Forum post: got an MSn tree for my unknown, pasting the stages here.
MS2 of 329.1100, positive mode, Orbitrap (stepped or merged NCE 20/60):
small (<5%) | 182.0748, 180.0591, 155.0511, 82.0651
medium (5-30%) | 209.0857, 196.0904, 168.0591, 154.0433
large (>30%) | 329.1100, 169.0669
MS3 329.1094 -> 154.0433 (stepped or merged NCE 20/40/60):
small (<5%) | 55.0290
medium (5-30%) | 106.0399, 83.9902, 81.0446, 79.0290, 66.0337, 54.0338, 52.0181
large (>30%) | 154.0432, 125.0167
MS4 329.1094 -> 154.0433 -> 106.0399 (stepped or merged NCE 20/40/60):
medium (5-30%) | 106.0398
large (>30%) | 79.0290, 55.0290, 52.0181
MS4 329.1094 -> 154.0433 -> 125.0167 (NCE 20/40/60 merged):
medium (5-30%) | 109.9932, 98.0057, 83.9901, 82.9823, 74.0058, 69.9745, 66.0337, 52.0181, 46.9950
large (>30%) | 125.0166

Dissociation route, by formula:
C13H21N4O2S2+ -(C7H13NO2S)-> C6H8N3S+ -(CH4S)-> C5H4N3+
C13H21N4O2S2+ -(C7H13NO2S)-> C6H8N3S+ -(CH3N)-> C5H5N2S+
Adduct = [M+H]+
Formula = C13H20N4O2S2
Name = 1-(cyclopropanesulfonyl)-4-[2-(methylsulfanyl)pyrimidin-4-yl]-1,4-diazepane
Smiles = CSc1nccc(N2CCCN(S(=O)(=O)C3CC3)CC2)n1
